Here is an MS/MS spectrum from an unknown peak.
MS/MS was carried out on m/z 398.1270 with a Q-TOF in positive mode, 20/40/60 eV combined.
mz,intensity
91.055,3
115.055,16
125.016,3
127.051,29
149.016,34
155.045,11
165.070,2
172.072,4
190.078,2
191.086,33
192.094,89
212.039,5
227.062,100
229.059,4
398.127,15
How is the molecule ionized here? [M+H]+. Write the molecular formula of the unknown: C21H20ClN3O3. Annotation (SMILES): CN1C(=O)CN(CC(=O)N2Cc3cc(Cl)ccc3CC2c2ccccc2)C1=O.
